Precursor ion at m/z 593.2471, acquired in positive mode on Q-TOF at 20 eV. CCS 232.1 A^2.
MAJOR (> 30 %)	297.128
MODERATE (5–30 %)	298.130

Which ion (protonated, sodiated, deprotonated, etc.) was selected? [2M+H]+. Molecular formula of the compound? C14H20N2O3S.
